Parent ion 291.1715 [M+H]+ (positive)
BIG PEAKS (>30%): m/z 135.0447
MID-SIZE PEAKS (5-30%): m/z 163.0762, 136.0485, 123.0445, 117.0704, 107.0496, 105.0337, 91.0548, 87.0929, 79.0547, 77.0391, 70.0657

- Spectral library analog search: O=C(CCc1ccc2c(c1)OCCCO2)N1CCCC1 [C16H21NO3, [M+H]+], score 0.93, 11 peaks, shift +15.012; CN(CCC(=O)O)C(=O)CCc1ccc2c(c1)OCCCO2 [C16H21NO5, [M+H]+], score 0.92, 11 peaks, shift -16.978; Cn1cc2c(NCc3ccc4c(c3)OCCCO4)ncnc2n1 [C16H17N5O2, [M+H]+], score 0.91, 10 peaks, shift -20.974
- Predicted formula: C16H22N2O3
- Which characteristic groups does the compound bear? amide; primary amine; benzene ring; pyrrolidine
- Identified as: 1-(3-aminopyrrolidin-1-yl)-3-(3,4-dihydro-2H-1,5-benzodioxepin-7-yl)propan-1-one
- Elucidated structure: NC1CCN(C(=O)CCc2ccc3c(c2)OCCCO3)C1
- MS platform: Bruker timsTOF Pro 2
- Collision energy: 60 eV
- CCS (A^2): 164.9
